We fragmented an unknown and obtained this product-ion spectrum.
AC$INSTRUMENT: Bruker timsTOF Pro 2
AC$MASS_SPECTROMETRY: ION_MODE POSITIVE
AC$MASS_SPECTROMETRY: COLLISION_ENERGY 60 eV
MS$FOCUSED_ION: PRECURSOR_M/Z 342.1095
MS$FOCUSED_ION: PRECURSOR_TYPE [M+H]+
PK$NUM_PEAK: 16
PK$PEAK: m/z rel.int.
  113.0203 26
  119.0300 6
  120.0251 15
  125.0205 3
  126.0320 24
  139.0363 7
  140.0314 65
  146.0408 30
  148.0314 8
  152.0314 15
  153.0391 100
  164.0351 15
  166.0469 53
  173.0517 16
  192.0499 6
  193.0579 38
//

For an [M+H]+ ion, the uncharged species has mass 342.1095 - 1.0073 = 341.1022 Da.
Taking C15H17F2N3O2S from the 75 candidates at 10 ppm (+3.7 ppm error, RDBE 8).
Interpretation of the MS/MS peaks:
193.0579 C10H7F2N2+, loss of C5H11NO2S
113.0203 C6H3F2+, loss of C9H15N3O2S
Substructure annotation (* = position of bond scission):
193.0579 *Cc1ccn(-c2ccc(F)cc2F)n1
113.0203 *c1ccc(F)cc1F
Identified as 4-{[1-(2,4-difluorophenyl)-1H-pyrazol-3-yl]methyl}-2-methyl-1lambda6-thiomorpholine-1,1-dione (C15H17F2N3O2S); SMILES: CC1CN(Cc2ccn(-c3ccc(F)cc3F)n2)CCS1(=O)=O
